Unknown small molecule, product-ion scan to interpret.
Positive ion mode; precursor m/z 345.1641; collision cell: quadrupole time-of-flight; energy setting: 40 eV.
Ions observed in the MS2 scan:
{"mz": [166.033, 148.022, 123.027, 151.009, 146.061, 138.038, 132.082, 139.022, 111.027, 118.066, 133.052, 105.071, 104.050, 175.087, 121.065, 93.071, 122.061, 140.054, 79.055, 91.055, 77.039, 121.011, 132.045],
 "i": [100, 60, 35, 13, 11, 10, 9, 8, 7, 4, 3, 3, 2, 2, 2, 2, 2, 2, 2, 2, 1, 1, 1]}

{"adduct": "[M+H]+", "neutral_mass": "344.1558", "precursor_ion": "C19H25N2O2S+", "fragments": "166.033 C8H8NOS+; 151.009 C7H5NOS+; 148.022 C8H6NS+; 146.061 C9H8NO+; 138.038 C7H8NS+; 132.082 C9H10N+; 123.027 C7H7S+; 111.027 C6H7S+", "formula": "C19H24N2O2S", "rdbe": "9", "groups": "urea; benzene ring; thiophene", "smiles": "CC(C)OCc1ccccc1CNC(=O)N1CCc2sccc2C1"}
